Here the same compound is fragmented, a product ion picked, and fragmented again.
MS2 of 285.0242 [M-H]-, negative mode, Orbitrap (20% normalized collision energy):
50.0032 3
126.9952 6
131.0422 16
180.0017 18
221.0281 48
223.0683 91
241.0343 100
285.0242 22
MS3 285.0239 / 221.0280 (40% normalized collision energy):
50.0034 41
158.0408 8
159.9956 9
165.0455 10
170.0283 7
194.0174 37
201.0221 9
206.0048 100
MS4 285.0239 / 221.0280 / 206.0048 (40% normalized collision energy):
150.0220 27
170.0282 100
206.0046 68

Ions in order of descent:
C12H8ClF2N2O2-, minus CHFO2 gives C11H7ClFN2-, minus CH3 gives C10H4ClFN2-
{"formula": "C12H9ClF2N2O2", "name": "1-(2-chlorophenyl)-5-(difluoromethyl)-3-methyl-1H-pyrazole-4-carboxylic acid", "smiles": "Cc1nn(-c2ccccc2Cl)c(C(F)F)c1C(=O)O"}
